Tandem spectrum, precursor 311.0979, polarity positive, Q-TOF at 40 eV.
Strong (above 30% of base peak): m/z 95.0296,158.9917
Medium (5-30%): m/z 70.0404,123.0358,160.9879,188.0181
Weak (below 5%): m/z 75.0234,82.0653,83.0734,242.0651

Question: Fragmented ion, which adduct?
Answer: [M+H]+
Question: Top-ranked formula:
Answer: C13H15FN4O2S
Question: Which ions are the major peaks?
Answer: 242.0651 C11H13FNO2S+, 188.0181 C7H7FNO2S+, 158.9917 C6H4FO2S+, 95.0296 C6H4F+, 70.0404 C2H4N3+
Question: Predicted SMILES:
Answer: C1CC(n2cncn2)CCN1S(=O)(=O)c1ccc(F)cc1
